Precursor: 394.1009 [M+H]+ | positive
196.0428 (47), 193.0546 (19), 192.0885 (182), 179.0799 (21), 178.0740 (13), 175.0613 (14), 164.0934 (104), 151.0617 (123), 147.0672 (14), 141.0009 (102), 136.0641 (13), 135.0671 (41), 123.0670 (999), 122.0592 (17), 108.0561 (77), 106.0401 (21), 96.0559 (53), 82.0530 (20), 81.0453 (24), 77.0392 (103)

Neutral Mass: 393.0929
Formula: C16H19N5O3S2
Fragments: 196.0428 C9H10NO2S+, 192.0885 C8H10N5O+, 164.0934 C7H10N5+, 151.0617 C6H7N4O+, 141.0009 C6H5O2S+, 135.0671 C6H7N4+, 123.0670 C5H7N4+, 77.0392 C6H5+
Groups: sulfonamide, thioether, benzene ring, pyrazole
Smiles: CSCCC(NS(=O)(=O)c1ccccc1)c1nc(-c2ccn(C)n2)no1
Instrument: Bruker timsTOF Pro 2
Collision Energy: 40 eV
Ccs: 189.3
